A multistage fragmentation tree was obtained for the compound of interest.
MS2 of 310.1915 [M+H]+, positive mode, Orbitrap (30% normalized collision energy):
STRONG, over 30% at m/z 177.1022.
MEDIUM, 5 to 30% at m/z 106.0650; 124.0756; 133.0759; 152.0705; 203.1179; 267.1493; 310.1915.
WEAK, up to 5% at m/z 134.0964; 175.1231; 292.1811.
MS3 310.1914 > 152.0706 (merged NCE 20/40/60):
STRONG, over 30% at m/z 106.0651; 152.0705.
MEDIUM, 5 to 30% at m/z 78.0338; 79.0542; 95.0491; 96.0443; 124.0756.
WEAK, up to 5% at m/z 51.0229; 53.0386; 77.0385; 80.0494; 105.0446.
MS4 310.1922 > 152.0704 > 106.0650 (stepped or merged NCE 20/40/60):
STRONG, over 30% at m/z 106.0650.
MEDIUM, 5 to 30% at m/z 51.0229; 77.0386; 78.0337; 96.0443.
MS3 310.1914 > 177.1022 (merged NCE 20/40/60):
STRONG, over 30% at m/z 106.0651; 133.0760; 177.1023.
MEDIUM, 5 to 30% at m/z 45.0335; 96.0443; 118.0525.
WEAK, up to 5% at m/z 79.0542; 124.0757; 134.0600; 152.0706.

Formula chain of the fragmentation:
C19H24N3O+ -(C9H11N)-> C10H13N2O+
1. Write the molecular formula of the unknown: C19H23N3O
2. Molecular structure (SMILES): CCc1cccnc1C(=O)N1CCN(c2cccc(C)c2)CC1
